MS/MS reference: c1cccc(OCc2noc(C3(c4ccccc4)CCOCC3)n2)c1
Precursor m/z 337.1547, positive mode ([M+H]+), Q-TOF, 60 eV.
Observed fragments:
| m/z | rel. int. | ion |
|---|---|---|
| 91.0547 | 999 | C7H7+ |
| 103.0546 | 426 | C8H7+ |
| 77.0388 | 385 | C6H5+ |
| 128.0624 | 369 | C10H8+ |
| 105.0705 | 241 | C8H9+ |
| 115.0544 | 217 | C9H7+ |
| 131.0861 | 207 | C10H11+ |
| 117.0701 | 190 | C9H9+ |
| 104.0508 | 160 |  |
| 116.0616 | 153 | C9H8+ |
| 132.0445 | 108 |  |
| 94.0656 | 76 |  |
CCS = 176.6
